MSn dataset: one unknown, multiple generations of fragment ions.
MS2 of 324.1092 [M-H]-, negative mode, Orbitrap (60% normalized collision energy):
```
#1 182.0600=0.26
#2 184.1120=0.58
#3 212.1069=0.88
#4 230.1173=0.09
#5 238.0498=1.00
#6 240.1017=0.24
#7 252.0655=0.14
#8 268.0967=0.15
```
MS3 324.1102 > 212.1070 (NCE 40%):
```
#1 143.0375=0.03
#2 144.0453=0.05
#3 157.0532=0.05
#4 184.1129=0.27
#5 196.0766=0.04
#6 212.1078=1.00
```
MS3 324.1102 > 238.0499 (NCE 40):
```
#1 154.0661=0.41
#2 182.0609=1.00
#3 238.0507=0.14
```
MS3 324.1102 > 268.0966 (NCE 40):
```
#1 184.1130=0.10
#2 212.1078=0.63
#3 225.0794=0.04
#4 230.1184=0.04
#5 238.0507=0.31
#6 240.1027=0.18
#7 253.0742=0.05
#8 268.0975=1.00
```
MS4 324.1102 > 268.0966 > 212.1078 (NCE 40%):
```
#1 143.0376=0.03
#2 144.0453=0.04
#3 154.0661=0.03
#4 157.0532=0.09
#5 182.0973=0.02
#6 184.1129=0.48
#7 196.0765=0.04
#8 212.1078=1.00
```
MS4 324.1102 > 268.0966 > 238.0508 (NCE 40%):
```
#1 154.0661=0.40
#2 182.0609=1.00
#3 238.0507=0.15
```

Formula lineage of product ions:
C16H14N5O3- -(C2N4O2)-> C14H14NO-
C16H14N5O3- -(C2H6N4)-> C14H8NO3-
{"formula": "C16H15N5O3", "smiles": "CC1n2c(=O)c(C(=O)c3nn[nH]n3)c(O)c3cccc(c32)C1(C)C"}
